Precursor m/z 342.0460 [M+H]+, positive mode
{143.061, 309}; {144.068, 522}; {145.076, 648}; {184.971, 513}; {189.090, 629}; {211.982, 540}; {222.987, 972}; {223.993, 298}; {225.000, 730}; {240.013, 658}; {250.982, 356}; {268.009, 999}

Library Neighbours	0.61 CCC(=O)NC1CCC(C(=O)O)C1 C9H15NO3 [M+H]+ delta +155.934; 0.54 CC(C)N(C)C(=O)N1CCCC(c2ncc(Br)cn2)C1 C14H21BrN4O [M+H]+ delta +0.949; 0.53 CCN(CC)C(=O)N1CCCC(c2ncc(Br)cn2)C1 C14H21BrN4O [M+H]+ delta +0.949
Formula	C13H16BrN3O3
Precursor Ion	C13H17BrN3O3+
Fragments	268.009 C10H11BrN3O+, 240.013 C9H11BrN3+, 222.987 C9H8BrN2+
Smiles	CCOC(=O)c1nc(N2CCC(C(N)=O)C2)ccc1Br
Instrument	Bruker timsTOF Pro 2
Collision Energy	40 eV
